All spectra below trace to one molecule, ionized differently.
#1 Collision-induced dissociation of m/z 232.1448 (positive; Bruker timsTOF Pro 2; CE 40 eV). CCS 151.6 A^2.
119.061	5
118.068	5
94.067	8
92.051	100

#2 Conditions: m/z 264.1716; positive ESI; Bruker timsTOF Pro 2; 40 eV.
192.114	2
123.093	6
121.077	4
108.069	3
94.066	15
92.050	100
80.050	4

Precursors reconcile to 263.1637 from 232.1448 as [M+H-CH3OH]+, 263.1643 from 264.1716 as [M+H]+.
Formula: C14H21N3O2. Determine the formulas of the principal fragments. from the [M+H]+ precursor, 123.093 C7H11N2+; 121.077 C7H9N2+; 94.066 C6H8N+; 92.050 C6H6N+; 80.050 C5H6N+. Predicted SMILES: C1CC(COC)C1NC(=O)N(C)Cc1cccnc1.
